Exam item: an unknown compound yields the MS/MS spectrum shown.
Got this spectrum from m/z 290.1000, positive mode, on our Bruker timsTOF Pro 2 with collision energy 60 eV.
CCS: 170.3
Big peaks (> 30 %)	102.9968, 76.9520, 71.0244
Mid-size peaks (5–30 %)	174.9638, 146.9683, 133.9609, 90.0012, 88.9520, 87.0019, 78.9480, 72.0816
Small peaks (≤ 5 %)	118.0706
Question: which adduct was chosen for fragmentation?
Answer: [M+H]+
Question: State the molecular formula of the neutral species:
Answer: C11H19N3O2S2
Question: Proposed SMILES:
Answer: CC(C)CNC(=O)CSc1nnc(OC(C)C)s1
